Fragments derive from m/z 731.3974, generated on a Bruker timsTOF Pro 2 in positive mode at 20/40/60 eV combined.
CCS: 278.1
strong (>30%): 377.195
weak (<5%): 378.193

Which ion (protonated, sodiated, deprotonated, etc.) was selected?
[2M+Na]+
Neutral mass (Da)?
354.2056
Anyone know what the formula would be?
C20H26N4O2
What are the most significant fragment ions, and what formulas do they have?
377.195 C20H26N4NaO2+
